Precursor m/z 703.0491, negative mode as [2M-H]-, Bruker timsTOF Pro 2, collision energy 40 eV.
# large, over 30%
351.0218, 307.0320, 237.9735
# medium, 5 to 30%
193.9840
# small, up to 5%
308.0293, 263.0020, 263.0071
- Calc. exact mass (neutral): 352.0285
- Top-ranked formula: C15H13ClN2O4S
- formula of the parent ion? C30H25Cl2N4O8S2-
- Molecular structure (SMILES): O=C(O)C1COCCN1C(=O)c1csc(-c2ccc(Cl)cc2)n1
